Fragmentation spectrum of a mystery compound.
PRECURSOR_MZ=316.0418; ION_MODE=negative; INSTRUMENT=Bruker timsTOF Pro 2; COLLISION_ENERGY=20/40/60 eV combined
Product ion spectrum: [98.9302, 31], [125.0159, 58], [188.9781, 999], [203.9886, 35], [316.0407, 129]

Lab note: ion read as [M-H]-, so M = 316.0418 + 1.0073 = 317.0491 Da.
A 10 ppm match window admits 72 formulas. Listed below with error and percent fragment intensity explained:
C13H16ClNO4S +0.7 ppm, 100%
C10H17ClFNO5S -2.9 ppm, 100%
C8H17Cl2N5O2S +3.4 ppm, 100%
Spectrum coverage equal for C13H16ClNO4S and C8H17Cl2N5O2S. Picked C13H16ClNO4S, +0.7 ppm, RDBE 6.
Assigned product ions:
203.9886 C7H7ClNO2S-, loss of C6H8O2
188.9781 C7H6ClO2S-, loss of C6H9NO2
125.0159 C7H6Cl-, loss of C6H9NO4S
Match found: C13H16ClNO4S / Cc1ccc(Cl)c(S(=O)(=O)N2CCCC2(C)C(=O)O)c1
Note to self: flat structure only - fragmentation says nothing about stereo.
